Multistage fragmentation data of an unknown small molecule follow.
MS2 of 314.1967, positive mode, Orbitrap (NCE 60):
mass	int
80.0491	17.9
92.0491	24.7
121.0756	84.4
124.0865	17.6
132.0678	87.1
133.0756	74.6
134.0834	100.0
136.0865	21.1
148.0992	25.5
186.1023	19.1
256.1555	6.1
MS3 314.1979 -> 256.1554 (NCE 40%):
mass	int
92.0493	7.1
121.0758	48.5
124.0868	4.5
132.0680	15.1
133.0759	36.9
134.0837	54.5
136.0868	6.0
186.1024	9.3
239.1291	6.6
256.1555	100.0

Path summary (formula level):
C17H24N5O+ -(C3H6O)-> C14H18N5+
ADDUCT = [M+H]+
FORMULA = C17H23N5O
SMILES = N(Cc1ccnc(N2CCOC(C)C2)c1)c1ncc(C)c(C)n1
